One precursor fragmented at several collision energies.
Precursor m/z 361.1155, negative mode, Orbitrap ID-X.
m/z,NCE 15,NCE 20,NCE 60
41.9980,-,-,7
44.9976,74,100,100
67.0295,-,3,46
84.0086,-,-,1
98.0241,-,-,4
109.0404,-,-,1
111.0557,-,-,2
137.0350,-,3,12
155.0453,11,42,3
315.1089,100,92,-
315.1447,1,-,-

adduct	[M+HCOO]-
fragments	315.1089 C15H15N4O4-, 155.0453 C6H7N2O3-, 137.0350 C6H5N2O2-, 67.0295 C3H3N2-
formula	C15H16N4O4
smiles	O=C(CN1C(=O)CCC1=O)NCC(c1ccco1)n1cccn1
